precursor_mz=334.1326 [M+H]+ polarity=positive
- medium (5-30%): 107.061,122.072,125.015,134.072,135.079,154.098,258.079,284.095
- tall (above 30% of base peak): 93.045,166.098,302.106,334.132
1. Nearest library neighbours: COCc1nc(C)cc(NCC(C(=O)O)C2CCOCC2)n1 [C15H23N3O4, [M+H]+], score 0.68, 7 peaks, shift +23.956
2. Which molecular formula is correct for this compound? C17H20ClN3O2
3. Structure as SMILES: COCc1nc(C)cc(N2CCC(O)C2c2ccc(Cl)cc2)n1
4. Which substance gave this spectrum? rac-(2R,3R)-2-(4-chlorophenyl)-1-[2-(methoxymethyl)-6-methylpyrimidin-4-yl]pyrrolidin-3-ol
5. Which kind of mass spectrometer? Bruker timsTOF Pro 2
6. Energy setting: 40 eV
7. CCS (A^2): 180.6
